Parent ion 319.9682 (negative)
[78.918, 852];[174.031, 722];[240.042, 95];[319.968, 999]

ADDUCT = [M-H]-
FORMULA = C12H8BrN3O3
RDBE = 10
SMILES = c12ccc(NC(=O)c3ccc(Br)o3)cc1[nH]c(=O)[nH]2
INSTRUMENT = Orbitrap ID-X
COLLISION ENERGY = NCE 20%
